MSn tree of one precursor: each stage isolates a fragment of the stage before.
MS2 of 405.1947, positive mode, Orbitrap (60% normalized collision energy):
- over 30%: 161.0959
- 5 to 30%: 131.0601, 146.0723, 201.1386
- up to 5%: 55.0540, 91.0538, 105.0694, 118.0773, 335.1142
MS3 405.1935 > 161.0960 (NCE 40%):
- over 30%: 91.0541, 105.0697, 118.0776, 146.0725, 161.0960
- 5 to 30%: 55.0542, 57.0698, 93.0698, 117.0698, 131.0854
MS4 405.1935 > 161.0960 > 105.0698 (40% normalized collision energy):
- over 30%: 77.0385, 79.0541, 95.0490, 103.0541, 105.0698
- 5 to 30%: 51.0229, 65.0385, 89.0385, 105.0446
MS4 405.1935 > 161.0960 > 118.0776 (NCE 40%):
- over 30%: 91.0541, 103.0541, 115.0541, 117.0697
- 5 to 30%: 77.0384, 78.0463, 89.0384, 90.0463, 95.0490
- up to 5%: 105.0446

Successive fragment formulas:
C20H29N4O3S+ -(C9H16N4O2S)-> C11H13O+ -(C3H4O)-> C8H9+
C20H29N4O3S+ -(C9H16N4O2S)-> C11H13O+ -(C2H3O)-> C9H10+
Question: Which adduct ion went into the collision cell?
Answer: [M+H]+
Question: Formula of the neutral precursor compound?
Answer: C20H28N4O3S
Question: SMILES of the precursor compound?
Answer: Cn1cc(S(=O)(=O)N2CCCN(C(=O)c3ccc(C(C)(C)C)cc3)CC2)cn1
